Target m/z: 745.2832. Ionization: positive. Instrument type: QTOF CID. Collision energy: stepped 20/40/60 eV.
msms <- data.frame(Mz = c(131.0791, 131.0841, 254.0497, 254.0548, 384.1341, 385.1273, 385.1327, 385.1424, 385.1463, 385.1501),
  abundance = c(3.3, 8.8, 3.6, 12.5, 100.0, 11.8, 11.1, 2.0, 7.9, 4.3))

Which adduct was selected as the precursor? [2M+Na]+. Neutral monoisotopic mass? 361.1460. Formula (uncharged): C18H23N3O3S. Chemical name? N-(5-methyl-2,3-dihydro-1H-inden-1-yl)-1-(oxan-4-yl)-1H-pyrazole-4-sulfonamide. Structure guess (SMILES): C1COCCC1n1cc(S(=O)(=O)NC2CCc3cc(C)ccc32)cn1.
